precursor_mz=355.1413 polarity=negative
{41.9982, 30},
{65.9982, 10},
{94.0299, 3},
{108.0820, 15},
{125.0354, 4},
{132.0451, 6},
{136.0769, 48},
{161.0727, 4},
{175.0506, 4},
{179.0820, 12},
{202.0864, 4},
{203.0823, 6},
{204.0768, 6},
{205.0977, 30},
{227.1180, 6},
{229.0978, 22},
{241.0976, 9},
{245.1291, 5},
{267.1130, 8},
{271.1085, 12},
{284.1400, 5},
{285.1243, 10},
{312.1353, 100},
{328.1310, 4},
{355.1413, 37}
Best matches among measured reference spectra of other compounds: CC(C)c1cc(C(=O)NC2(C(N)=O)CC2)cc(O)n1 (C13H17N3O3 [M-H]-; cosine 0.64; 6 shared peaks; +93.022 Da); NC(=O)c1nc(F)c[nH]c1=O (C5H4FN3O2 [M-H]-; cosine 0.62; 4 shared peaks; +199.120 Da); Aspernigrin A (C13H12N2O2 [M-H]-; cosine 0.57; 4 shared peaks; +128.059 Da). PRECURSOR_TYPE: [M-H]-. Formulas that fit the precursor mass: C18H20N4O4 (+0.3 ppm), C17H24O8 (+4.1 ppm), C16H25N2O5P (-4.3 ppm); 36 CHNOPSFCl formulas within 5 ppm. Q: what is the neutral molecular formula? C18H20N4O4. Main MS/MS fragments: 312.1353 C17H18N3O3-, 229.0978 C13H13N2O2-, 205.0977 C11H13N2O2-, 179.0820 C9H11N2O2-, 136.0769 C8H10NO-, 108.0820 C7H10N-, 65.9982 C3NO-, 41.9982 CNO-. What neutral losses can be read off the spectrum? CHNO (isocyanic acid) to 312.1353. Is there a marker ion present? 41.9982 = cyanate. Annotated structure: CC(C)c1cc(C(=O)N2CC3CC2C3c2ocnc2C(N)=O)cc(=O)[nH]1. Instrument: Orbitrap ID-X. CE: NCE 20/30/60 merged.
